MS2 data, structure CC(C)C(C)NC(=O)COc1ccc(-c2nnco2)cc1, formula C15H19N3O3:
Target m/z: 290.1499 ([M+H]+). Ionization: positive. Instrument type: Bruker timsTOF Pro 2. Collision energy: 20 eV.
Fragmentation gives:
290.151	81.3 C15H20N3O3+
248.129	3.3
220.072	100.0 C10H10N3O3+
203.045	3.3 C10H7N2O3+
175.051	17.4 C9H7N2O2+
163.051	36.5 C8H7N2O2+
128.107	2.1 C7H14NO+
CCS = 176.6
